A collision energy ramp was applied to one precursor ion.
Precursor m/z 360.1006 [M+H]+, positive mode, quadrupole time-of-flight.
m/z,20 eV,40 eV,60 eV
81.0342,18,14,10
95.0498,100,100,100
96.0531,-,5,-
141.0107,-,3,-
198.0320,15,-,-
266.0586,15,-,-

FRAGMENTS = 266.0586 C13H13ClNO3+; 198.0320 C9H9ClNO2+; 95.0498 C6H7O+; 81.0342 C5H5O+
FORMULA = C19H18ClNO4
SMILES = Cc1ccc(CN(Cc2ccco2)C(=O)COc2ccccc2Cl)o1
